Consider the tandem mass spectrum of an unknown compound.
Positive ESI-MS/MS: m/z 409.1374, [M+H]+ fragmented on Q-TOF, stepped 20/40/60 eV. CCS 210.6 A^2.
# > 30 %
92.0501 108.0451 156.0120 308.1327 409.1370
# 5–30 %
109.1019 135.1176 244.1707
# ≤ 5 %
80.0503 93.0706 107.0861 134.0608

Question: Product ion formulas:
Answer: 308.1327 C16H22NO3S+; 156.0120 C6H6NO2S+; 92.0501 C6H6N+
Question: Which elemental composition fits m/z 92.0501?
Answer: C6H6N+
Question: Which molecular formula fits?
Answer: C18H24N4O3S2
Question: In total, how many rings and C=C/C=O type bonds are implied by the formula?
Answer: 9
Question: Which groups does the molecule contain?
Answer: amide, aniline nitrogen, sulfonamide, benzene ring
Question: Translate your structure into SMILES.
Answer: CC(CC(=O)Nc1ccc(S(=O)(=O)Nc2nncs2)cc1)C1CCCCC1
Question: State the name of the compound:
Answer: 3-cyclohexyl-N-{4-[(1,3,4-thiadiazol-2-yl)sulfamoyl]phenyl}butanamide
